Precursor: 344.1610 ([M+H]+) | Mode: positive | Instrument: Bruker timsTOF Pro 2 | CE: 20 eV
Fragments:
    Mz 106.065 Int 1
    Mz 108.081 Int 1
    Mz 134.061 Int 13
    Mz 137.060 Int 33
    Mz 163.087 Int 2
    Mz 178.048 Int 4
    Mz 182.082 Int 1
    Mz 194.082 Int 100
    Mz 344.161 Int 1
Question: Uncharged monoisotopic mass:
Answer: 343.1532
Question: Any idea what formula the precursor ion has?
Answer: C18H22N3O4+
Question: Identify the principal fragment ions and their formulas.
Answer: 194.082 C10H12NO3+, 137.060 C8H9O2+, 134.061 C8H8NO+
Question: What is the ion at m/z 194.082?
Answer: C10H12NO3+
Question: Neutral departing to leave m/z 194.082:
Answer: C8H10N2O
Question: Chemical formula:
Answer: C18H21N3O4
Question: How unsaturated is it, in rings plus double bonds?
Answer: 10
Question: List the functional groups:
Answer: amide; methoxy; benzene ring
Question: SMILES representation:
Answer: COc1cc(CNC(=O)c2cccn2C2CC2)ccc1OCC(N)=O
